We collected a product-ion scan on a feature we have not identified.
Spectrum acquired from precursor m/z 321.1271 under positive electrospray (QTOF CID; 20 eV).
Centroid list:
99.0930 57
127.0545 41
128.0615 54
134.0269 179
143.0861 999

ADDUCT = [M+H]+
FORMULA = C16H20N2O3S
SMILES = C1Cc2ccccc2C2C1C2NC(=O)CN1CCCS1(=O)=O
